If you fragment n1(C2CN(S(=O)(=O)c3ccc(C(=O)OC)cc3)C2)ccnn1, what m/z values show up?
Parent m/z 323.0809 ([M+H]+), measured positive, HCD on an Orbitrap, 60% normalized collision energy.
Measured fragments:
75.023 (Intensität 149) "C6H3+"; 77.038 (Intensität 39) "C6H5+"; 79.054 (Intensität 81) "C6H7+"; 93.033 (Intensität 73) "C6H5O+"; 95.049 (Intensität 182) "C6H7O+"; 103.018 (Intensität 790) "C7H3O+"; 105.045 (Intensität 75); 111.044 (Intensität 207); 120.020 (Intensität 253) "C7H4O2+"; 121.039 (Intensität 95); 125.060 (Intensität 67); 135.044 (Intensität 1000) "C8H7O2+"; 153.055 (Intensität 149); 163.050 (Intensität 623)
